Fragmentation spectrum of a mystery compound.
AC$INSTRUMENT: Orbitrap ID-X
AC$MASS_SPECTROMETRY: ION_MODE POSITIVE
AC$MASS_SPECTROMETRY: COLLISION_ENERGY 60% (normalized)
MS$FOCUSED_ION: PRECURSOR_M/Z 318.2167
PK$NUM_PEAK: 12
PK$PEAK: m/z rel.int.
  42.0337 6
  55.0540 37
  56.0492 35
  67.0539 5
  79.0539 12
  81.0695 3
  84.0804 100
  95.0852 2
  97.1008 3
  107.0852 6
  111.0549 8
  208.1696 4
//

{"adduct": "[M+H]+", "fragments": "111.0549 C5H7N2O+, 107.0852 C8H11+, 84.0804 C5H10N+, 79.0539 C6H7+, 67.0539 C5H7+, 56.0492 C3H6N+, 55.0540 C4H7+, 42.0337 C2H4N+", "formula": "C18H27N3O2", "groups": "amide; piperidine", "smiles": "Cc1ccc(OC2CCN(C(=O)CCC3CCCC3)CC2)nn1"}
